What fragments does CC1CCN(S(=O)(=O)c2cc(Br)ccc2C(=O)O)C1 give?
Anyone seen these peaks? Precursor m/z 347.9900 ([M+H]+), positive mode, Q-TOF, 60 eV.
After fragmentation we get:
peaks <- data.frame(Mz = c(75.024, 84.082, 100.019, 103.042, 142.950, 154.949, 170.943, 179.945, 181.937, 182.945, 198.938, 207.951, 209.954, 246.904, 247.907),
  h = c(12, 31, 20, 28, 56, 100, 14, 43, 48, 20, 26, 20, 17, 13, 9))
CCS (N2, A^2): 163.0
